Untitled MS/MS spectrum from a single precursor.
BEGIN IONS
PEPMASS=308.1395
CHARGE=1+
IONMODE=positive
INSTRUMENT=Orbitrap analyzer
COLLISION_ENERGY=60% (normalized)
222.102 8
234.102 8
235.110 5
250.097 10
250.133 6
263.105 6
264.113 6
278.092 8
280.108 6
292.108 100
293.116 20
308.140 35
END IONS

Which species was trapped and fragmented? [M+H]+
What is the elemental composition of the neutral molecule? C18H17N3O2
Deduced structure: CC1CCCc2c1nc(N)c(C#N)c2-c1ccc2c(c1)OCO2
State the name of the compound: 2-amino-4-(1,3-benzodioxol-5-yl)-8-methyl-5,6,7,8-tetrahydro-3-quinolinecarbonitrile
